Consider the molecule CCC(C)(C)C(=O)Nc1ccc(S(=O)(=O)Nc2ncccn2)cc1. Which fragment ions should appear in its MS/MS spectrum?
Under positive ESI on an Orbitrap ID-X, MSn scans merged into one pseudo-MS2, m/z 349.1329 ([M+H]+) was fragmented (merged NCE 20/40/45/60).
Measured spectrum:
tall, 30-100%: [349.1327 [C16H21N4O3S+], 71.0853 [C5H11+]]
medium, 5-30%: [190.1225 [C12H16NO+], 192.1382 [C12H18NO+], 254.0846 [C12H16NO3S+], 96.0555 [C4H6N3+], 65.0384 [C5H5+], 43.0542 [C3H7+], 120.0442 [C7H6NO+]]
short, 0-5%: [41.0385 [C3H5+], 93.0333, 97.0396]
